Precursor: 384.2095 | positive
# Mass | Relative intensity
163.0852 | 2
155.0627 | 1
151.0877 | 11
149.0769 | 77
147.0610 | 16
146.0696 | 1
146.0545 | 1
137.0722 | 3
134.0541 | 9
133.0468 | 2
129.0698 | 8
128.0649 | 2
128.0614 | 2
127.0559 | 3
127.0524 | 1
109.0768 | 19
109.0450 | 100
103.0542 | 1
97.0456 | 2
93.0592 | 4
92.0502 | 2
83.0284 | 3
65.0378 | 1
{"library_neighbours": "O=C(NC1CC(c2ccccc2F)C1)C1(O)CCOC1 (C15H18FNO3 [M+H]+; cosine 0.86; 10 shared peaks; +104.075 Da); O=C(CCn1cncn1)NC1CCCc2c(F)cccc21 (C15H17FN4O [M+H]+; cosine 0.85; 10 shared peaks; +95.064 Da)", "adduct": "[M+H]+", "neutral_mass": "383.2009", "formula": "C22H26FN3O2", "smiles": "CCN(CC(=O)Nc1ccc(NC(C)=O)cc1)C1CCCc2ccc(F)cc21", "instrument": "Bruker timsTOF Pro 2", "collision_energy": "60 eV", "ccs": "191.4"}
